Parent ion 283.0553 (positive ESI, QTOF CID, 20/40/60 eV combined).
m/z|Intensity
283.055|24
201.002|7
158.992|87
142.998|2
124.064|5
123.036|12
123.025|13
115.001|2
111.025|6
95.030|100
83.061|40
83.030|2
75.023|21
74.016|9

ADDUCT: [M+H]+
NEUTRAL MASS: 282.0474
PRECURSOR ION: C12H12FN2O3S+
FRAGMENTS: 158.992 C6H4FO2S+; 95.030 C6H4F+; 83.061 C4H7N2+
FORMULA: C12H11FN2O3S
RDBE: 8
GROUPS: sulfone, benzene ring, aryl fluoride
SMILES: O=S(=O)(Cc1nc(C2CC2)no1)c1ccccc1F
